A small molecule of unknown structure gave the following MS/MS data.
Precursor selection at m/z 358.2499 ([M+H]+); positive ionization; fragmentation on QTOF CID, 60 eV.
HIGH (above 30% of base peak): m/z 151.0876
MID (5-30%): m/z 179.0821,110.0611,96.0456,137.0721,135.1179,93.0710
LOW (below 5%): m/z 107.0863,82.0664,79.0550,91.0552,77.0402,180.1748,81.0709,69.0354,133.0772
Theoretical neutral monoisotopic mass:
357.2416
Identify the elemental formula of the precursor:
C21H32N3O2+
Which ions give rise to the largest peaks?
179.0821 C9H11N2O2+; 151.0876 C8H11N2O+; 137.0721 C7H9N2O+; 110.0611 C6H8NO+; 96.0456 C5H6NO+
Looking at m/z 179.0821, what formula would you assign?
C9H11N2O2+
Neutral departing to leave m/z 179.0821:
C12H21N
Q: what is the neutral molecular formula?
C21H31N3O2
From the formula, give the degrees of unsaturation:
8
What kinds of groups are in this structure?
amide; pyrimidine
What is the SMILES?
CCN(C(=O)CCc1c(C)nc(C)[nH]c1=O)C1C2CC3CC(C2)CC1C3
